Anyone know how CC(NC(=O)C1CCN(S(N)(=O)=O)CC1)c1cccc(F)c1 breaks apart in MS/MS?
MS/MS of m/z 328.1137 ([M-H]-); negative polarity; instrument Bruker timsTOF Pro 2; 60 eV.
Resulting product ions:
# Peak m/z	intensity
77.9660	100
95.0304	43
75.0246	16
153.1020	11
234.1174	5
CCS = 172.7
